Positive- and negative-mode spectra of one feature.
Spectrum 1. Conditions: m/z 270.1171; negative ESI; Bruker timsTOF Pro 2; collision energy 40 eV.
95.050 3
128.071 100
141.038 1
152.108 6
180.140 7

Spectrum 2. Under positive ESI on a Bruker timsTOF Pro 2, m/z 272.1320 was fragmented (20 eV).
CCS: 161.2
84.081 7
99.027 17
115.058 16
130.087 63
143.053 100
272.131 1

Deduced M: 271.1244 from 270.1171 as [M-H]-; 271.1247 from 272.1320 as [M+H]+.
Formula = C13H21NO3S
Fragments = from the [M+H]+ precursor, 143.053 C7H11OS+; 130.087 C6H12NO2+; 115.058 C6H11S+; 99.027 C5H7S+; 84.081 C5H10N+
Name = (2R)-1-[2-(thian-4-yl)acetyl]piperidine-2-carboxylic acid
Smiles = C1CCN(C(=O)CC2CCSCC2)C(C(=O)O)C1
